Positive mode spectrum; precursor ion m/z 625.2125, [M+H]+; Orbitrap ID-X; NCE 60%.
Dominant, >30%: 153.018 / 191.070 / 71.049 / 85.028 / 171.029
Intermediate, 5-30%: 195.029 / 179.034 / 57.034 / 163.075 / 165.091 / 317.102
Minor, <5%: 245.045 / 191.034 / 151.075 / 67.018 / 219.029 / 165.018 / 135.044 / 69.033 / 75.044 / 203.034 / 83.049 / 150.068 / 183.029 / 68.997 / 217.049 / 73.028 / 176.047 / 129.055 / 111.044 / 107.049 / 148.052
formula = C29H36O15
groups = ketone, phenol, alcohol, methoxy, glycoside, benzene ring
name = Methyl hesperidin
smiles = COc1ccc(C2CC(=O)c3c(O)cc(OC4OC(COC5OC(C)C(O)C(O)C5O)C(O)C(O)C4O)cc3O2)cc1OC
